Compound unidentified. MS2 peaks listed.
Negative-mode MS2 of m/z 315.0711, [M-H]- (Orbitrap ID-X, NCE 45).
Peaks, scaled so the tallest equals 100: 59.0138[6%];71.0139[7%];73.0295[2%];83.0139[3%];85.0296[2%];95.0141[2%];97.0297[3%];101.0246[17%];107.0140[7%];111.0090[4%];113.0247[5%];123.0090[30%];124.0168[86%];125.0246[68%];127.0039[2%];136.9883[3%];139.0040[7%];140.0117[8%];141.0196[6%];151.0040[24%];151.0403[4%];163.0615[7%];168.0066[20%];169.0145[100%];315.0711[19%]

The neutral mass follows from [M-H]- as 315.0711 + 1.0073 = 316.0784 Da.
Even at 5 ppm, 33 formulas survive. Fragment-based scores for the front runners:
C14H17FO5S +1.0 ppm, 100%
C12H19F3O2S2 +1.6 ppm, 97%
C13H16O9 -3.3 ppm, 100%
Fragment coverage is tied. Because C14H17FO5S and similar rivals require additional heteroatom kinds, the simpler C13H16O9 is chosen (-3.3 ppm; RDBE 6).
Identify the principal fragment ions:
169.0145 C7H5O5-, loss of C6H10O4; gallate
168.0066 C7H4O5-, loss of C6H11O4
151.0040 C7H3O4-, loss of C6H12O5
125.0246 C6H5O3-, loss of C7H10O6
124.0168 C6H4O3-, loss of C7H11O6
123.0090 C6H3O3-, loss of C7H12O6
101.0246 C4H5O3-, loss of C9H10O6
Fragments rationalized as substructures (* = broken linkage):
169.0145 *OC(=O)c1cc(O)c(O)c(O)c1
168.0066 *OC(=O)c1cc(O)c(O)c(O)c1
151.0040 *C(=O)c1cc(O)c(O)c(O)c1
125.0246 *c1cc(O)c(O)c(O)c1
The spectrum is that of Ginnalin C, C13H16O9, SMILES O=C(OC1COC(CO)C(O)C1O)c1cc(O)c(O)c(O)c1.
